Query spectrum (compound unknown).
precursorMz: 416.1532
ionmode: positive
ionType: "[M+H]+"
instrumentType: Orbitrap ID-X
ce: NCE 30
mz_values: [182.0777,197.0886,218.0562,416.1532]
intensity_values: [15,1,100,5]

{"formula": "C20H19F2N5O3", "groups": "amide; aniline nitrogen; benzene ring; pyridine; pyrrolidine; pyrimidine; aryl fluoride", "smiles": "Cn1c(=O)c2cc(C(=O)NC3CCN(c4ccc(F)cc4F)C3)cnc2n(C)c1=O"}
